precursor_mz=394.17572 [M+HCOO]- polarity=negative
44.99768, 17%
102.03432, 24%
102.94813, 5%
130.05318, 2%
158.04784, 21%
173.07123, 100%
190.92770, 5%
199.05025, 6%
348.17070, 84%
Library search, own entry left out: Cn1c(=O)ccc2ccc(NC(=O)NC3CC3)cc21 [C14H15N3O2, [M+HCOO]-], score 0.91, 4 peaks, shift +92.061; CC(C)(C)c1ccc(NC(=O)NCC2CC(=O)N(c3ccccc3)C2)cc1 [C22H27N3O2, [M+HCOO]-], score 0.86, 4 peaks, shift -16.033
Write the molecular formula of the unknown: C21H23N3O2
Looking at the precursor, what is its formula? C22H24N3O4-
Fragment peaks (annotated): 348.17070 C21H22N3O2-; 199.05025 C11H7N2O2-; 173.07123 C10H9N2O-; 158.04784 C9H6N2O-; 102.03432 C7H4N-
Predicted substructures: amide, benzene ring
Identify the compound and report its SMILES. CCCCc1ccc(NC(=O)Cc2nn(C)c(=O)c3ccccc23)cc1
Instrument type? Orbitrap ID-X
Collision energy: NCE 15/20/60 merged
